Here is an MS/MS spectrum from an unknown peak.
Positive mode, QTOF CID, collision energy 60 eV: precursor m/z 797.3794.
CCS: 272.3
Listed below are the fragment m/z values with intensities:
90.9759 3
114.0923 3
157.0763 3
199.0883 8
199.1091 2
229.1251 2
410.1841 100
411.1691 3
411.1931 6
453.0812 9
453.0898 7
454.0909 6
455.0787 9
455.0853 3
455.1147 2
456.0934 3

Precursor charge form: [2M+Na]+. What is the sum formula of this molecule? C24H25N3O2. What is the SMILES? O=C(NC1CC1c1ccccc1)C1CCOC1c1cnn(Cc2ccccc2)c1.
